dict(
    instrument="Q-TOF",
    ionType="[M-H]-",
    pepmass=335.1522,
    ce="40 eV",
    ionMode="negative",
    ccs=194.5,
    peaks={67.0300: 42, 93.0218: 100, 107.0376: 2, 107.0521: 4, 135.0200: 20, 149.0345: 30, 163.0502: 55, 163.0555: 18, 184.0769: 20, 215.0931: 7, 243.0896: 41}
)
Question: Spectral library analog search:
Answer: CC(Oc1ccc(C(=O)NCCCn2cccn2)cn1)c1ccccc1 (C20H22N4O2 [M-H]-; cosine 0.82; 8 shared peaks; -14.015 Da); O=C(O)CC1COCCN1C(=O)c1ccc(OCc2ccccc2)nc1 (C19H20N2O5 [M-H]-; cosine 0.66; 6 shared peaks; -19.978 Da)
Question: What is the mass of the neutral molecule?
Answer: 336.1586
Question: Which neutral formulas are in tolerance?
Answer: C19H20N4O2 (+2.5 ppm), C14H20F4N4O (+6.4 ppm), C16H24N4O2S (-7.5 ppm); 43 CHNOPSFCl formulas within 10 ppm
Question: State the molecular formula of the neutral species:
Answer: C19H20N4O2
Question: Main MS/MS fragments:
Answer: 243.0896 C12H11N4O2-; 215.0931 C11H11N4O-; 184.0769 C12H10NO-; 163.0502 C8H7N2O2-; 149.0345 C7H5N2O2-; 135.0200 C6H3N2O2-; 107.0521 C7H7O-; 67.0300 C3H3N2-
Question: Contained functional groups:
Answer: amide, benzene ring, pyridine, imidazole
Question: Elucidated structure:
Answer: O=C(NCCCn1ccnc1)c1ccc(OCc2ccccc2)nc1
Question: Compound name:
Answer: 6-(benzyloxy)-N-[3-(1H-imidazol-1-yl)propyl]pyridine-3-carboxamide
